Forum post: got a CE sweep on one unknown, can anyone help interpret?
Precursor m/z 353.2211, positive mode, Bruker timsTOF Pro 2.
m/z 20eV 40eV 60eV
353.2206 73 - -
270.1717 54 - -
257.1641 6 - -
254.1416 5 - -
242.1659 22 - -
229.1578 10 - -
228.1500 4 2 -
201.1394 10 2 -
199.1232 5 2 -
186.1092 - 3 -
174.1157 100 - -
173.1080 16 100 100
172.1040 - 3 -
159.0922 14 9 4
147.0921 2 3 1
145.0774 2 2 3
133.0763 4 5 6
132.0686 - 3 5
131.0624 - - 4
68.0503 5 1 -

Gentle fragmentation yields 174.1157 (C11H14N2+) as the main ion, while stronger fragmentation makes 173.1080 (C11H13N2+) the main ion.
- How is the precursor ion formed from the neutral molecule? [M+H]+
- Peak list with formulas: 270.1717 C15H20N5+, 174.1157 C11H14N2+, 173.1080 C11H13N2+, 159.0922 C10H11N2+
- Neutral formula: C18H24N8
- Structure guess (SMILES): CC1CN(Cc2cnnn2C)c2ccccc2N(Cc2cnnn2C)C1
